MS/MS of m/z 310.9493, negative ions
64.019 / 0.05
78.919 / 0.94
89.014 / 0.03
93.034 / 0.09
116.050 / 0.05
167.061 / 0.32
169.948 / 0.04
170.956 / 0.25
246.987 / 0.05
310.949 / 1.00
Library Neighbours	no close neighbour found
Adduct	[M-H]-
Neutral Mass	311.9568
Formula	C11H9BrN2O2S
Diagnostic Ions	78.919 = bromide
Smiles	O=S(=O)(Nc1ccc(Br)cn1)c1ccccc1
Instrument	Orbitrap ID-X, MSn scans merged into one pseudo-MS2
Collision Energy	stepped or merged NCE 20/40/45/60
